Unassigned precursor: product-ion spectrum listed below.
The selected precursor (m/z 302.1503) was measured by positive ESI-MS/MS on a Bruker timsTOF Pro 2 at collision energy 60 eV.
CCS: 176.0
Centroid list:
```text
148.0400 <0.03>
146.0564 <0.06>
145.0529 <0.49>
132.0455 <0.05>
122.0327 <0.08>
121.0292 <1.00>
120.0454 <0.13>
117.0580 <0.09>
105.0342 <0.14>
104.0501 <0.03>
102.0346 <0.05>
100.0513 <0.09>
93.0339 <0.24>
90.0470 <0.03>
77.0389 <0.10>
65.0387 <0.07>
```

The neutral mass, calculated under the [M+H]+ assumption, is 302.1503 - 1.0073 = 301.1430 Da.
Candidates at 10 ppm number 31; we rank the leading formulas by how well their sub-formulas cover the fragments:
C16H19N3O3 +1.3 ppm, 97%
C10H20N7O2P +4.7 ppm, 97%
C9H16FN9O2 +6.4 ppm, 97%
Result: C16H19N3O3 (+1.3 ppm, RDBE 9). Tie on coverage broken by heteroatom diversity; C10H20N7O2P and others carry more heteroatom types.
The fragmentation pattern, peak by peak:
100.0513 C3H6N3O+, loss of C13H14O2
93.0339 C6H5O+, loss of C10H15N3O2
77.0389 C6H5+, loss of C10H15N3O3; phenyl
65.0387 C5H5+, loss of C11H15N3O3
Possible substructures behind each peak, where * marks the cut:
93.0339 *c1ccccc1O
77.0389 *c1ccccc1*
Taken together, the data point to O=C(Cc1noc(-c2ccccc2O)n1)NC1CCCCC1 (C16H19N3O3).
